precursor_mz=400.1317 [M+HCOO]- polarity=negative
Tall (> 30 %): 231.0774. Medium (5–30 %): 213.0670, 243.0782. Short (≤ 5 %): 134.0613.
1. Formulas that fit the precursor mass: C10H20F2N7O3P (+0.5 ppm), C19H18FN3O3 (+0.8 ppm), C14H19ClFN7O (+3.2 ppm), C12H15F2N9O2 (+5.1 ppm); 71 CHNOPSFCl formulas within 10 ppm
2. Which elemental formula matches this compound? C19H18FN3O3
3. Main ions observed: 231.0774 C12H11N2O3-; 213.0670 C12H9N2O2-
4. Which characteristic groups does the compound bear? amide, lactam, benzene ring, aryl fluoride
5. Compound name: N-[(3-carbamoylphenyl)methyl]-1-(2-fluorophenyl)-5-oxopyrrolidine-3-carboxamide
6. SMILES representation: NC(=O)c1cccc(CNC(=O)C2CC(=O)N(c3ccccc3F)C2)c1
7. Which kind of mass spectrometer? Bruker timsTOF Pro 2
8. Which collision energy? 40 eV
9. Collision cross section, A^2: 193.8
